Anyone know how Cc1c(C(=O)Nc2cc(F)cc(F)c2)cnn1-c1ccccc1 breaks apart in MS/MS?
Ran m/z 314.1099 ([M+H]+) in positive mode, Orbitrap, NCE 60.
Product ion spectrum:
big peaks (30-100%): 118.0650	185.0711 [C11H9N2O+]
mid-size peaks (5-30%): 91.0540	95.0490	105.0446	117.0572	128.0306 [C6H4F2N+]	130.0651	132.0807	156.0256 [C7H4F2NO+]	159.0917 [C10H11N2+]
small peaks (0-5%): 53.0385	77.0385 [C6H5+]	116.0494	157.0760 [C10H9N2+]	160.0758
